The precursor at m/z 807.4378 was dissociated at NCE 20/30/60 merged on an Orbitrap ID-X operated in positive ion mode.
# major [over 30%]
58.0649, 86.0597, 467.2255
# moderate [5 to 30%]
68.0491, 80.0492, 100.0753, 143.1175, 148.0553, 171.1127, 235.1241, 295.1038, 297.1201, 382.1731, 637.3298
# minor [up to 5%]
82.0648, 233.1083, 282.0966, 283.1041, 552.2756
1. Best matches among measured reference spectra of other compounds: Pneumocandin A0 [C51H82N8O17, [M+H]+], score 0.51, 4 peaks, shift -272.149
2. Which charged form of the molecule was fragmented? [M+H]+
3. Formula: C42H56F2N8O6
4. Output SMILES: CCC(NC(=O)C(C)NC)C(=O)N1CC(O)CC1Cc1c(-c2[nH]c3cc(F)ccc3c2CC2CC(O)CN2C(=O)C(CC)NC(=O)C(C)NC)[nH]c2cc(F)ccc12
5. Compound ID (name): Birinapant
